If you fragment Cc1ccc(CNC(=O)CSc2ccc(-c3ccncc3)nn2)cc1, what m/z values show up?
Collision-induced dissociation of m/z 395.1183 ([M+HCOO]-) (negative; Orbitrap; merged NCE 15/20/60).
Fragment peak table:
  44.998=97
  142.065=17
  168.056=29
  173.029=24
  174.037=21 [C10H8NS-]
  202.044=100 [C10H8N3S-]
  349.113=89
